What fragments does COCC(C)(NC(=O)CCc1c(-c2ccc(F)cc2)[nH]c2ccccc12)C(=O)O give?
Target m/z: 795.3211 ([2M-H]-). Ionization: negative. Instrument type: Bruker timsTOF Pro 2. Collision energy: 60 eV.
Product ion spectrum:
321.141   1000 C20H18FN2O- / 264.083   92 C17H11FNO- / 236.088   265 C16H11FN- / 186.076   27 C8H12NO4- / 174.076   62 C7H12NO4- / 132.067   269 C5H10NO3- / 98.061   147 C5H8NO-
Collision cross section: 265.3
